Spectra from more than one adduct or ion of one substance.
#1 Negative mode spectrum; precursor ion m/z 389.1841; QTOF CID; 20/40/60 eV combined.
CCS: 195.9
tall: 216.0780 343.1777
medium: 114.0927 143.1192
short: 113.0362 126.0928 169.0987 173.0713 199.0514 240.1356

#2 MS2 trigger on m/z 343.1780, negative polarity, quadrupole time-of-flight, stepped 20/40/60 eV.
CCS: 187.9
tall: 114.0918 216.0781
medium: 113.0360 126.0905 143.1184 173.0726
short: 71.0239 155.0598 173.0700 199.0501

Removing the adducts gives 344.1859 from 389.1841 as [M+HCOO]-, 344.1853 from 343.1780 as [M-H]-.
Q: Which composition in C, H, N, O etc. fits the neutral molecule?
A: C18H24N4O3
Q: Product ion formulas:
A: from the [M+HCOO]- precursor, 343.1777 C18H23N4O3-, 216.0780 C11H10N3O2-, 143.1192 C7H15N2O-, 126.0928 C7H12NO-, 114.0927 C6H12NO-
Q: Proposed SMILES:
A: c1(-c2ccccc2)cc(CNC(=O)NCCC(=O)NC(C)CC)on1
